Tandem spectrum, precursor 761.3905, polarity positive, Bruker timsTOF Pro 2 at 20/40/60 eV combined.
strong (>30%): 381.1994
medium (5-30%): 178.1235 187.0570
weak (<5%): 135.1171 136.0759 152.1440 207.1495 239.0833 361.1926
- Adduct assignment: [2M+H]+
- Deduce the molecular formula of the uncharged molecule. C20H26F2N2O3
- Which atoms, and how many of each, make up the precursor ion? C40H53F4N4O6+
- Propose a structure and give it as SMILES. COc1ccc(CNC(=O)N2CC3(CC=CC3)C2C(C)C)cc1OC(F)F
